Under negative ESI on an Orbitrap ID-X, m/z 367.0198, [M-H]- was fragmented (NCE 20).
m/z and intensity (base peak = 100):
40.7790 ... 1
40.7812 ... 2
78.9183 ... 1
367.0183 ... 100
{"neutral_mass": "368.0273", "formula": "C17H13BrN4O", "rdbe": "13", "class": "Organoheterocyclic compounds > Diazanaphthalenes > Benzodiazines", "np_class": "Alkaloids; Anthranilic acid alkaloids; Acridone alkaloids", "smiles": "C=CC(=O)Nc1ccc2ncnc(Nc3cccc(Br)c3)c2c1", "reported_from": "Homo sapiens"}
